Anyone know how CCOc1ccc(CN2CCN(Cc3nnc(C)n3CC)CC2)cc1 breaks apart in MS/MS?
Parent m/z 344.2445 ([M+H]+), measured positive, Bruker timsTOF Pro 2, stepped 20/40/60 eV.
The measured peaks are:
344.244 818
234.164 27
233.166 477
149.098 25 C10H13O+
149.079 20
135.081 777 C9H11O+
121.065 79 C8H9O+
107.050 999 C7H7O+
84.057 51 C3H6N3+
77.040 41 C6H5+
